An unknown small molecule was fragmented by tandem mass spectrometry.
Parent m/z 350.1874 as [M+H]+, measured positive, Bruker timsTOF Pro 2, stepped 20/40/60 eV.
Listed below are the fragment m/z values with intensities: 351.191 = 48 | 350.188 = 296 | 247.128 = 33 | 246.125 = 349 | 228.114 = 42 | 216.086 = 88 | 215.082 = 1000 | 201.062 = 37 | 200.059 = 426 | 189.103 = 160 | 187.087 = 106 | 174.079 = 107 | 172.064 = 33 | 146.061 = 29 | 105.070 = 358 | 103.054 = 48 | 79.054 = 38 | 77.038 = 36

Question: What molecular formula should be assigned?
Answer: C21H23N3O2
Question: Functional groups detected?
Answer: amide, methoxy, benzene ring, pyrazole
Question: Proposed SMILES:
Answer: COc1ccccc1-c1nn(C)cc1C(=O)N(C)C(C)c1ccccc1
